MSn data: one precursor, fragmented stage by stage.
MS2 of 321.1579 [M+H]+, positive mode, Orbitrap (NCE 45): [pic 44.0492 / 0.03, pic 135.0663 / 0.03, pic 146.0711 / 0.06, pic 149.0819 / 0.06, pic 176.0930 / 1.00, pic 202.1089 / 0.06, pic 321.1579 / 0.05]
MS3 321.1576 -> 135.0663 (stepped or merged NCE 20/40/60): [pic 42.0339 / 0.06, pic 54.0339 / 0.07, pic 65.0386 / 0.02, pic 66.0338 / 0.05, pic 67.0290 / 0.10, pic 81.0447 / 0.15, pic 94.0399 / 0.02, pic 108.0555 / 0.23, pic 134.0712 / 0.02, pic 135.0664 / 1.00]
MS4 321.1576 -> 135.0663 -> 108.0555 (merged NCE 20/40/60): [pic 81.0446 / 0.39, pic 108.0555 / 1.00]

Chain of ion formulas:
C16H17N8+ -(C10H10N4)-> C6H7N4+ -(CHN)-> C5H6N3+
{"formula": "C16H16N8", "smiles": "Cn1cnc2c(N3CCN(c4cnccc4C#N)CC3)ncnc21", "name": "3-[4-(9-methyl-9H-purin-6-yl)piperazin-1-yl]pyridine-4-carbonitrile"}
